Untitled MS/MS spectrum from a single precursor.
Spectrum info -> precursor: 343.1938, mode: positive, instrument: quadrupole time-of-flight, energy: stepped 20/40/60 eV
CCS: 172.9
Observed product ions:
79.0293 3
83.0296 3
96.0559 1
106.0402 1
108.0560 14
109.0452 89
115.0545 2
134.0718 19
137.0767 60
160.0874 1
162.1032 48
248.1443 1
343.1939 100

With [M+H]+ as the ion type, we get M = 343.1938 - 1.0073 = 342.1865.
Mass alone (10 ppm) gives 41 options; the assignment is C19H23FN4O, error +2.7 ppm, RDBE 10.
Taking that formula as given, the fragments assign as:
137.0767 C9H10F+, loss of C10H14N4O
134.0718 C7H8N3+, loss of C12H16FNO
109.0452 C7H6F+, loss of C12H18N4O; fluorobenzyl
108.0560 C5H6N3+, loss of C14H18FNO
Parts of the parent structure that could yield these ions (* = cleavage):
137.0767 *C(C)(C)c1ccccc1F
Output: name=2-(2-fluorophenyl)-2-methyl-N-[1-(pyrimidin-2-yl)piperidin-3-yl]propanamide; formula=C19H23FN4O; smiles=c1cccc(C(C)(C)C(=O)NC2CCCN(c3ncccn3)C2)c1F
